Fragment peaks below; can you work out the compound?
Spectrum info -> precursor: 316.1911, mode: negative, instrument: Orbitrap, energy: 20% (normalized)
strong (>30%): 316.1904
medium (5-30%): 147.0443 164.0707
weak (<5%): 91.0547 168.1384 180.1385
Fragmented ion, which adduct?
[M-H]-
Calc. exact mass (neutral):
317.1991
Precursor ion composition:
C19H26NO3-
Exercise: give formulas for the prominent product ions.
168.1384 C10H18NO-; 164.0707 C9H10NO2-; 147.0443 C9H7O2-
Assignment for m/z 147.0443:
C9H7O2-
Determine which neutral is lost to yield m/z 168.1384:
C9H8O2
From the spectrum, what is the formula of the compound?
C19H27NO3
How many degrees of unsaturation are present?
7
Any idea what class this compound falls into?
Carboxylic acids and derivatives / Amino acids, peptides, and analogues
Present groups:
carboxylic acid; amide; benzene ring
Structural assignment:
CC(C)C1CCC(C(=O)NC(Cc2ccccc2)C(=O)O)CC1
Compound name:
nateglinide
